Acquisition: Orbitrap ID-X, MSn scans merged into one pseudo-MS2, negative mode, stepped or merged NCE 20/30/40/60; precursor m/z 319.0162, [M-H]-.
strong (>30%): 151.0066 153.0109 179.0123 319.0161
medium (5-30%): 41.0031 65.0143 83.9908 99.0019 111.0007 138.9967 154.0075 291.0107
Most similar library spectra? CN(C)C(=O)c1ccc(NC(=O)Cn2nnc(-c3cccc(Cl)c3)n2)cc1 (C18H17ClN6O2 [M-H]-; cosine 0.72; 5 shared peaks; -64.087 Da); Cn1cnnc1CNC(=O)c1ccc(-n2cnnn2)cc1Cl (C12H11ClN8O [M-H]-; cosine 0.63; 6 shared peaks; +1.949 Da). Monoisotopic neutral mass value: 320.0247. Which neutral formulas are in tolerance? C10H13N2O6PS (+0.9 ppm), C11H9N6O2PS (-3.3 ppm), C12H9ClN6OS (-3.8 ppm), C9H18ClO6PS (-4.8 ppm); 50 CHNOPSFCl formulas within 5 ppm. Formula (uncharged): C12H9ClN6OS. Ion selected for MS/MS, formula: C12H8ClN6OS-. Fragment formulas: 179.0123 C7H4ClN4-, 138.9967 C5H3N2OS-, 111.0007 C6H4Cl-, 99.0019 C3H3N2S-, 83.9908 C3H2NS-, 41.0031 C2HO-. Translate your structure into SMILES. O=C(Cn1nnnc1-c1ccc(Cl)cc1)Nc1nccs1. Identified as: 2-[5-(4-chlorophenyl)-1H-tetraazol-1-yl]-N-(1,3-thiazol-2-yl)acetamide.
